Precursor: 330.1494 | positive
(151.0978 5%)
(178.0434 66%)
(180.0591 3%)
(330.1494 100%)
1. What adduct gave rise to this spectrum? [M+H]+
2. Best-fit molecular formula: C15H19N7S
3. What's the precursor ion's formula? C15H20N7S+
4. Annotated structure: Cn1ccc(-c2nc(CN3CCC(c4ncn[nH]4)CC3)cs2)n1
5. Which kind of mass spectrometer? Orbitrap ID-X
6. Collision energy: 20% (normalized)
